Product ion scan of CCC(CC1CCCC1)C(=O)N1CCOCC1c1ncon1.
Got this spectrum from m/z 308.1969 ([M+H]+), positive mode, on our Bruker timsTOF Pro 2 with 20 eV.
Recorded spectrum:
+++ (>30%):
125.133 [C9H17+] 156.077 [C6H10N3O2+] 69.070 [C5H9+] 83.085 [C6H11+]
++ (5-30%):
86.060 [C4H8NO+] 153.128 [C10H17O+] 308.196 [C16H26N3O3+]
